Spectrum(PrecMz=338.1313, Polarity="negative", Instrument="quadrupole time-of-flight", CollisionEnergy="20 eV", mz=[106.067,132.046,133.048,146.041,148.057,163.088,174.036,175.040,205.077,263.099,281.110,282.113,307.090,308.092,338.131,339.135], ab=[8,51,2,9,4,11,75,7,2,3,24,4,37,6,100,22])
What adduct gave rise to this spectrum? [M-H]-
Monoisotopic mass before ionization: 339.1383
Which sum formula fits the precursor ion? C19H17FN3O2-
Which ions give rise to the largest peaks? 307.090 C18H12FN2O2-, 174.036 C10H5FNO-, 132.046 C8H6NO-
Looking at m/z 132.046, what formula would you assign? C8H6NO-
Neutral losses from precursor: CH5N (methylamine) to 307.090
Write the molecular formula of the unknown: C19H18FN3O2
Degrees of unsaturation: 12
Functional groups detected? amide, benzene ring, indole, aryl fluoride
In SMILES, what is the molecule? CNC(=O)Cc1ccccc1NC(=O)Cc1c[nH]c2cc(F)ccc12
Proposed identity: 2-{2-[2-(6-fluoro-1H-indol-3-yl)acetamido]phenyl}-N-methylacetamide
